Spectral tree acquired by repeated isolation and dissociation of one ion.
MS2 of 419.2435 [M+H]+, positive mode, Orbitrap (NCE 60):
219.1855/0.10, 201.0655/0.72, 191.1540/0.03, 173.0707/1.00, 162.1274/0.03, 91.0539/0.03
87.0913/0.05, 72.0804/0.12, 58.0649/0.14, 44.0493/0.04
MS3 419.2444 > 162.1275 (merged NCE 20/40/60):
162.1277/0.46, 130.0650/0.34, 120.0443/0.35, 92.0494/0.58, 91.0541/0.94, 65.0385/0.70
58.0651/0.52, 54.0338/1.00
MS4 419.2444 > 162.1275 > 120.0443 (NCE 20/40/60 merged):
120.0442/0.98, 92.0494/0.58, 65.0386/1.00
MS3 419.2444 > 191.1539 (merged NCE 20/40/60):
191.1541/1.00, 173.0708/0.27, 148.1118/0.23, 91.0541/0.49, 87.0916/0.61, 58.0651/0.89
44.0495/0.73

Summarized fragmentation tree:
C25H31N4O2+ -(C14H15N3O2)-> C11H16N+
C25H31N4O2+ -(C13H12N2O2)-> C12H19N2+
1. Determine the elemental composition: C25H30N4O2
2. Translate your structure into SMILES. O=C(CCc1nc2ccccc2c(=O)[nH]1)N1CCCN(CCCc2ccccc2)CC1
